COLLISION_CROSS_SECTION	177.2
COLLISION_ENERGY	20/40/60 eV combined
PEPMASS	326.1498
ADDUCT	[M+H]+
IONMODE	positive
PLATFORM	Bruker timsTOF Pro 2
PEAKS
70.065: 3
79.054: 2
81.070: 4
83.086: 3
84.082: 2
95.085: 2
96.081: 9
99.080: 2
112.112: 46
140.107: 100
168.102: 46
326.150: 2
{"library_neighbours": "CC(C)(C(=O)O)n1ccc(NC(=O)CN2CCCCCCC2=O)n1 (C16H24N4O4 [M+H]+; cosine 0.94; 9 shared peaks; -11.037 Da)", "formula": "C18H19N3O3", "fragments": "140.107 C8H14NO+, 112.112 C7H14N+, 96.081 C6H10N+", "rdbe": "11", "groups": "lactam, benzene ring, furan", "smiles": "O=C1CCCCCCN1Cc1nc(-c2cc3ccccc3o2)no1"}
